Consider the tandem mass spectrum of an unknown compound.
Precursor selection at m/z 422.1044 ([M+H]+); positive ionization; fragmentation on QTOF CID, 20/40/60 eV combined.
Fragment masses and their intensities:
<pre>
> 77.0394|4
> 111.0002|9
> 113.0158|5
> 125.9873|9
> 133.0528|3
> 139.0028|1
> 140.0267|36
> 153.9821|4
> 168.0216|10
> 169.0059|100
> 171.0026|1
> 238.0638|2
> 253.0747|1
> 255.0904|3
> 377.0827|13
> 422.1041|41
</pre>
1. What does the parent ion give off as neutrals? CH3NO (formamide (or NH3 + CO)) to 377.0827
2. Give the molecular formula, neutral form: C20H21Cl2N3O3
3. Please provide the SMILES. COc1ccc(Cl)cc1C(=O)N1CCN(C(C(N)=O)c2ccc(Cl)cc2)CC1
